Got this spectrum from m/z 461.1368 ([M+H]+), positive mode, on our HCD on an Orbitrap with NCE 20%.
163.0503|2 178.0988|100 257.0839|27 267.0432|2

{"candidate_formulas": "C14H20N8O10 (-1.6 ppm), C22H24N2O7S (-2.0 ppm), C19H29F4O2PS2 (+2.7 ppm), C21H22F2N6S2 (-4.4 ppm); 170 CHNOPSFCl formulas within 5 ppm", "formula": "C22H24N2O7S", "fragments": "257.0839 C12H17O4S+; 178.0988 C11H14O2+", "groups": "amide; imide; sulfone; methoxy; benzene ring", "smiles": "CCOc1cc(C(CS(C)(=O)=O)N2C(=O)c3cccc(NC(C)=O)c3C2=O)ccc1OC", "name": "Apremilast"}
